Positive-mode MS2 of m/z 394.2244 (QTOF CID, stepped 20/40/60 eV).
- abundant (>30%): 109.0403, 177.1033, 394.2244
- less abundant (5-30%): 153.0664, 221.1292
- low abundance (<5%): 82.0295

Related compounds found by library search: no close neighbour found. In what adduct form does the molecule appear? [M+H]+. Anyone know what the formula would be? C22H27N5O2. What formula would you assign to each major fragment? 177.1033 C10H13N2O+; 109.0403 C5H5N2O+. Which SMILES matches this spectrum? Cc1ccccc1-c1cc(NC(=O)c2cnn(C3CCCC3)c2C)n(CCO)n1.
